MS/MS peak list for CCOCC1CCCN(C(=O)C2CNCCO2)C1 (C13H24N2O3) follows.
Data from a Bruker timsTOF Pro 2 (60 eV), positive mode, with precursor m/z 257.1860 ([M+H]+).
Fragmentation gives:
68.050;3 C4H6N+ | 77.039;4 C6H5+ | 79.056;4 C6H7+ | 80.050;3 C5H6N+ | 81.057;3 C5H7N+ | 86.061;100 C4H8NO+ | 96.081;8 C6H10N+ | 98.097;26 C6H12N+
Ion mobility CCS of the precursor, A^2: 161.8
